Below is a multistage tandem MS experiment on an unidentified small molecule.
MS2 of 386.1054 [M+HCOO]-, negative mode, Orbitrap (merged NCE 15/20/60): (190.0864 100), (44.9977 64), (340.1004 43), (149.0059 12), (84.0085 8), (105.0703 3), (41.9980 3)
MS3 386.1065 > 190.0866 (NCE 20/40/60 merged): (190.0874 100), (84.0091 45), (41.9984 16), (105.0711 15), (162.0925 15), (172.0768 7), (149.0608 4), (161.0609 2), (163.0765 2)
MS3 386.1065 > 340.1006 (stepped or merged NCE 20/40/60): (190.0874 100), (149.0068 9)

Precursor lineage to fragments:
C20H20NO5S- -(C9H8O3S)-> C11H12NO2-
C20H20NO5S- -(CH2O2)-> C19H18NO3S-
1. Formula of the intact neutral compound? C19H19NO3S
2. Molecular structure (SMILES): Cc1ccc(C(=O)NCC(O)c2cc(-c3ccco3)cs2)c(C)c1
